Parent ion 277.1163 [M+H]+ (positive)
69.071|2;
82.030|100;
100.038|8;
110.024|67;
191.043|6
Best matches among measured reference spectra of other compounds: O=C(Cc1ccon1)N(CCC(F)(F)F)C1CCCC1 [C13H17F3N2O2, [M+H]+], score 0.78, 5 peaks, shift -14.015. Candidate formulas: C12H15F3N2O2 (+1.7 ppm), C9H16F4N2O3 (-2.5 ppm), C15H14F2N2O (+5.8 ppm), C14H16N2O4 (-7.2 ppm), C9H16N4O6 (+7.4 ppm); 22 CHNOPSFCl formulas within 10 ppm. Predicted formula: C12H15F3N2O2. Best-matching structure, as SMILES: CC(C1CC1)N(CC(F)(F)F)C(=O)Cc1ccon1. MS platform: Bruker timsTOF Pro 2. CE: 40 eV. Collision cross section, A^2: 157.8.
